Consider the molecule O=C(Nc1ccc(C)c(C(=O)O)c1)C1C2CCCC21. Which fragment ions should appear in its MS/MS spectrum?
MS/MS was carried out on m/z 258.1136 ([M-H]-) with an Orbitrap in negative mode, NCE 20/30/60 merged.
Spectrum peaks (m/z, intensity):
# large (30-100%)
214.123 [C14H16NO-] 258.113 [C15H16NO3-]
# medium (5-30%)
41.998 [CNO-] 106.066 [C7H8N-] 107.050 [C7H7O-] 124.076 [C7H10NO-]
